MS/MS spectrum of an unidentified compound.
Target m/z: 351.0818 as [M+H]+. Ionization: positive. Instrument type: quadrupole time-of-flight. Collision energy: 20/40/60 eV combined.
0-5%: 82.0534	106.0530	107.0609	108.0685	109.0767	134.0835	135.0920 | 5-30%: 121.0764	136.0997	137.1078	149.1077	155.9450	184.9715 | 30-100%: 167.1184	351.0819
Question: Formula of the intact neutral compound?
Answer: C15H19BrN4O
Question: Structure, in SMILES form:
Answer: N(CC1CCOC1c1nccn1CC)c1cncc(Br)c1
Question: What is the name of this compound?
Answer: 5-bromo-N-{[(2R,3S)-2-(1-ethyl-1H-imidazol-2-yl)oxolan-3-yl]methyl}pyridin-3-amine
